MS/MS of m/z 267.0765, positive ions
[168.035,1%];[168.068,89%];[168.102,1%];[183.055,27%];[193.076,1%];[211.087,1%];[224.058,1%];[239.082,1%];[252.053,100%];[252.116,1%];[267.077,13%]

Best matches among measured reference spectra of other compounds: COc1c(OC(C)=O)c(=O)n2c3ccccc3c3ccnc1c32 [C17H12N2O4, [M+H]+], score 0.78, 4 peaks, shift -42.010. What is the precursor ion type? [M+H]+. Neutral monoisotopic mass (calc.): 266.0691. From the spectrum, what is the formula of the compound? C15H10N2O3. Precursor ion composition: C15H11N2O3+. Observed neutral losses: CH3 (a methyl radical) to 252.053. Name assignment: Nigakinone. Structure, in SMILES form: COc1c(O)c(=O)n2c3ccccc3c3ccnc1c32. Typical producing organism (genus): Picrasma. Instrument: Orbitrap ID-X. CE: NCE 45%.
